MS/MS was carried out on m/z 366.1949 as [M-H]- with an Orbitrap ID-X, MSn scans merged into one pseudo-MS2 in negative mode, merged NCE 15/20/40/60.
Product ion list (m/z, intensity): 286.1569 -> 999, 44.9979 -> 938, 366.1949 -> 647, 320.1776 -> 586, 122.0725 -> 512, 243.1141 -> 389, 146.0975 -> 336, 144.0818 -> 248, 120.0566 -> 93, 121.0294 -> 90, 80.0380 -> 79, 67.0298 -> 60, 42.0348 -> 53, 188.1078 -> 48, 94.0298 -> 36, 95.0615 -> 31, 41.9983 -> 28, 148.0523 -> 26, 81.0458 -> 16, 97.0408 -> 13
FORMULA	C20H25N5O2
SMILES	O=C(NCc1ccc(C(=O)N2CCCCC2)cc1)N1CCn2cncc2C1
